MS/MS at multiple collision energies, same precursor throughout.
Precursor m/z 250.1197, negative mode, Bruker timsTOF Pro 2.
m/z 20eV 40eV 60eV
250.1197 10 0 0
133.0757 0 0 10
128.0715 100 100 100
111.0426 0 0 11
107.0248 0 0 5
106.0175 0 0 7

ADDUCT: [M-H]-
FRAGMENTS: 128.0715 C6H10NO2-
FORMULA: C12H17N3O3
SMILES: C(C1CC1)C(NC(=O)Cc1cnn(C)c1)C(=O)O
